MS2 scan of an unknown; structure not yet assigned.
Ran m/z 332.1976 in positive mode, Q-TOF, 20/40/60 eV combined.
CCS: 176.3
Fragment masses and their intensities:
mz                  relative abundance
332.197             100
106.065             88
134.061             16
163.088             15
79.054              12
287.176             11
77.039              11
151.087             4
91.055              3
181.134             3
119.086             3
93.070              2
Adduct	[M+H]+
Neutral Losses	CH3NO (formamide (or NH3 + CO)) to 287.176
Formula	C18H25N3O3
Smiles	CCc1ccnc(C(=O)N2CCC(C3CCC(C(N)=O)O3)CC2)c1
